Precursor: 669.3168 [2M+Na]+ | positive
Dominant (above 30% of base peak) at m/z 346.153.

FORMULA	C19H21N3O2
RDBE	11
INSTRUMENT	Bruker timsTOF Pro 2
COLLISION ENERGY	40 eV
CCS	259.0
